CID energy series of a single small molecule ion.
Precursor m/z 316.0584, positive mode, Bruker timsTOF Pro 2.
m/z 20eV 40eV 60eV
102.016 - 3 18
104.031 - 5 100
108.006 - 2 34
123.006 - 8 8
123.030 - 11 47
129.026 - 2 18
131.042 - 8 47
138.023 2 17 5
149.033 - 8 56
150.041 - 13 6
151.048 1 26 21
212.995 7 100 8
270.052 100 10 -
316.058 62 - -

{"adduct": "[M+H]+", "fragments": "270.052 C8H11F3N3O2S+, 212.995 C5H4F3N2O2S+, 151.048 C5H6F3N2+, 149.033 C5H4F3N2+, 138.023 C3H8NO3S+, 131.042 C5H5F2N2+, 129.026 C5H3F2N2+", "formula": "C9H12F3N3O4S", "smiles": "O=C(O)C(C)N(C)S(=O)(=O)c1c(C(F)(F)F)cnn1C"}
